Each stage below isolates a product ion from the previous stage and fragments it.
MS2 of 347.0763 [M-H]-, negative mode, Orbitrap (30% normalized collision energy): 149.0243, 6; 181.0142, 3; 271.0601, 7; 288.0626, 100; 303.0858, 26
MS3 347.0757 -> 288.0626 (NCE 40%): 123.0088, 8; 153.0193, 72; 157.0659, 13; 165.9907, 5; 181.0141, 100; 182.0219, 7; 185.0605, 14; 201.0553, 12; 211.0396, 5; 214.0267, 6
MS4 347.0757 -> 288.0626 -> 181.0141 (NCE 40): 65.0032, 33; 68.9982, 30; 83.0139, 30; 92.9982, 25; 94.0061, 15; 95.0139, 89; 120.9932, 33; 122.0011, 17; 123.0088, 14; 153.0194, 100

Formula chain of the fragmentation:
C17H15O8- -(C2H3O2)-> C15H12O6- -(C7H7O)-> C8H5O5-
FORMULA: C17H16O8
SMILES: c1(OC)cc(O)c(Oc2cc(C)cc(O)c2C(=O)O)c(C(=O)OC)c1
